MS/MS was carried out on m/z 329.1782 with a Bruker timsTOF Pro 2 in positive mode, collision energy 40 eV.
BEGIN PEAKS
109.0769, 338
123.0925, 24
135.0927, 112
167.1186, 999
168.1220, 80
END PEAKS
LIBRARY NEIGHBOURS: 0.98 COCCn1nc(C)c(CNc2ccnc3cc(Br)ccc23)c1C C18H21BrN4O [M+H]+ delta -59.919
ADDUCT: [M+H]+
NEUTRAL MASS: 328.1699
CANDIDATE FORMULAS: C18H21FN4O (+3.0 ppm), C13H30ClN2O3P (+8.1 ppm), C17H29ClN2S (-9.4 ppm); 38 CHNOPSFCl formulas within 10 ppm
FORMULA: C18H21FN4O
SMILES: COCCn1nc(C)c(CNc2ccnc3cc(F)ccc23)c1C
